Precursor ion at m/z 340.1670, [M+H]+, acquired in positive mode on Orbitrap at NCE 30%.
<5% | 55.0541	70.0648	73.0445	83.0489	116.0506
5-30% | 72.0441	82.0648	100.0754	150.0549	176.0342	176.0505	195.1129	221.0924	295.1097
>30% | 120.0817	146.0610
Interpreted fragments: 221.0924 C11H13N2O3+; 195.1129 C10H15N2O2+; 176.0342 C9H6NO3+; 150.0549 C8H8NO2+; 146.0610 C6H9FNO2+; 120.0817 C5H11FNO+; 100.0754 C5H10NO+; 72.0441 C3H6NO+. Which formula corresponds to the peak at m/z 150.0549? C8H8NO2+. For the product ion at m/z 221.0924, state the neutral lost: C5H10FNO. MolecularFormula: C16H22FN3O4. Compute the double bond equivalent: 7. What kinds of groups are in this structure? amide, alcohol, methoxy, urea, benzene ring, pyrrolidine. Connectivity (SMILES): COc1cc(C(=O)N(C)C)ccc1NC(=O)N1CCC(F)(CO)C1.
